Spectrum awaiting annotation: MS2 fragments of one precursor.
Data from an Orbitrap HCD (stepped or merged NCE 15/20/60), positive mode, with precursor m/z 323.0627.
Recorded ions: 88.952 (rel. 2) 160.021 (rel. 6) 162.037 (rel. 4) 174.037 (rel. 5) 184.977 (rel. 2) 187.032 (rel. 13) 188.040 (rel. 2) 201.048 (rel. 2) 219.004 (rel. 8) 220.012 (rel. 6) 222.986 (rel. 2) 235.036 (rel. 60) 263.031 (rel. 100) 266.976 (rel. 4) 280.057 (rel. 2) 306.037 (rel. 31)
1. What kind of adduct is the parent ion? [M+H]+
2. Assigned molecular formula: C13H14N4O2S2
3. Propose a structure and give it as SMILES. NC(=O)NC(=O)CSc1ncnc2sc3c(c12)CCCC3
